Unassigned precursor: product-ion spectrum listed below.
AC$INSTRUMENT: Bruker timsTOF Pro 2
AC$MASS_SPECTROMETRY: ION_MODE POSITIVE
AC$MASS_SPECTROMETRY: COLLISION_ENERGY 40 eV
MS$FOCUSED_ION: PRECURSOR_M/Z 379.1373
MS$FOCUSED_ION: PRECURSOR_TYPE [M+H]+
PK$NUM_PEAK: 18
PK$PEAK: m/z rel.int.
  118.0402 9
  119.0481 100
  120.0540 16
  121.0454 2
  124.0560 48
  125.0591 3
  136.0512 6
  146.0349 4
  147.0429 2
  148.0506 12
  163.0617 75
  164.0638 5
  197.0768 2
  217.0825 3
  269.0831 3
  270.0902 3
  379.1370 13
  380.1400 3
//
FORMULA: C21H16F2N4O
SMILES: c1ccc(F)cc1CC(NC(=O)c1cnc2[nH]cnc2c1)c1cccc(F)c1
